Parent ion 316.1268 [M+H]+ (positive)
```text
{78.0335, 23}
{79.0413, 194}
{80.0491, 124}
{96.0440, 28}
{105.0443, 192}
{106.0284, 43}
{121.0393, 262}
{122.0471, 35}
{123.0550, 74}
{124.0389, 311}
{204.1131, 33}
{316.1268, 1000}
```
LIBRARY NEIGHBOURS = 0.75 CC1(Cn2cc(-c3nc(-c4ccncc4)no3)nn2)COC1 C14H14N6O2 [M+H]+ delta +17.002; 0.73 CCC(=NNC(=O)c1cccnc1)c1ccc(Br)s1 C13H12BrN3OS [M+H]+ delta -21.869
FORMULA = C14H16F3N3O2
PRECURSOR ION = C14H17F3N3O2+
FRAGMENTS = 121.0393 C6H5N2O+, 105.0443 C6H5N2+, 79.0413 C5H5N+
SMILES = CC(C)CC1=NN(C(=O)c2ccncc2)C(O)(C(F)(F)F)C1
INSTRUMENT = Orbitrap ID-X
COLLISION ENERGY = stepped or merged NCE 20/45/60
